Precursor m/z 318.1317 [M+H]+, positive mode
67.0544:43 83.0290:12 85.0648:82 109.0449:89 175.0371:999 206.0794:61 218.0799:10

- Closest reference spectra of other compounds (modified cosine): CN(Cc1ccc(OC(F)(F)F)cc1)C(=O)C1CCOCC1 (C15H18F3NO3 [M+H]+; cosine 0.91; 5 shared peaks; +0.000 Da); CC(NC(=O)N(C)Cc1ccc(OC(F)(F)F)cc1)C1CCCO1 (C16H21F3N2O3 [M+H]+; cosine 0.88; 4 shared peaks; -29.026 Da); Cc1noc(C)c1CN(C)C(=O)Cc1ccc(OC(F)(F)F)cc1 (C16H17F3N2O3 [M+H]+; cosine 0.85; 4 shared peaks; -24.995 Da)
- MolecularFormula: C15H18F3NO3
- Label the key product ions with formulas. 206.0794 C9H11F3NO+; 175.0371 C8H6F3O+; 85.0648 C5H9O+; 67.0544 C5H7+
- RDBE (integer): 6
- Structural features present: amide; benzene ring; trifluoromethyl
- What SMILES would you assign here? CN(Cc1cccc(OC(F)(F)F)c1)C(=O)C1CCCOC1
- Instrument: Bruker timsTOF Pro 2
- Energy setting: 40 eV
- Collision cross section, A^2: 165.4
